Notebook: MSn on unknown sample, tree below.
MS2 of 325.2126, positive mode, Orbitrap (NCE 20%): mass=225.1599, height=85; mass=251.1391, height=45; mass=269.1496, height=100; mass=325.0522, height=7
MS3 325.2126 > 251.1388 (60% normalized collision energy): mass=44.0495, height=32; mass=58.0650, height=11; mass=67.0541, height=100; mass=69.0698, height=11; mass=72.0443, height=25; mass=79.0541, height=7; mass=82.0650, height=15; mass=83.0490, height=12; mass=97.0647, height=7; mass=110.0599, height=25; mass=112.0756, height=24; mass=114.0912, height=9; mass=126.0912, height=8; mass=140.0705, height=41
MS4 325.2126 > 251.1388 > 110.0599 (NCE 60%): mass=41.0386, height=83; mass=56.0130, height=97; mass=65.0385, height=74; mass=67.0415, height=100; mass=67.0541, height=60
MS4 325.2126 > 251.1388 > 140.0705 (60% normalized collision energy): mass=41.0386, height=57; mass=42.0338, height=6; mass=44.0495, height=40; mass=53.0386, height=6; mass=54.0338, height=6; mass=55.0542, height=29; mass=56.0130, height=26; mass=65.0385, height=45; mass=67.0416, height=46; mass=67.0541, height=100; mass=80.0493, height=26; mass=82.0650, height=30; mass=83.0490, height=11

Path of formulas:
C17H29N2O4+ -(C4H10O)-> C13H19N2O3+ -(C7H11NO2)-> C6H8NO+
C17H29N2O4+ -(C4H10O)-> C13H19N2O3+ -(C6H9NO)-> C7H10NO2+
Note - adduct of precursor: [M+H]+. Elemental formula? C17H28N2O4. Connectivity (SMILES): CC(C)(C)OC(=O)N1CCCC(C(=O)N2CC3COCC3C2)C1.
